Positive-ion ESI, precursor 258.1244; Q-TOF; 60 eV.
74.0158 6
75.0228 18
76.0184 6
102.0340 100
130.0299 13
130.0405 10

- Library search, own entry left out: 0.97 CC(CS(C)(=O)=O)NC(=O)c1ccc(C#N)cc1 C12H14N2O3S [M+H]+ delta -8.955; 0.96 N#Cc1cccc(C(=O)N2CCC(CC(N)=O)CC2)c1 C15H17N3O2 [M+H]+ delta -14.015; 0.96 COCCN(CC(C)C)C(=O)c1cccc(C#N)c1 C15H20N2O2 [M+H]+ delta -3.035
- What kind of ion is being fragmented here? [M+H]+
- Uncharged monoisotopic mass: 257.1164
- what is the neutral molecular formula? C14H15N3O2
- Determine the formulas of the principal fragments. 130.0299 C8H4NO+; 102.0340 C7H4N+; 75.0228 C6H3+; 74.0158 C6H2+
- Functional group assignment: amide, lactam, nitrile, benzene ring, piperazine
- Which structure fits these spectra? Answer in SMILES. CC1CN(C(=O)c2cccc(C#N)c2)CC(=O)N1C
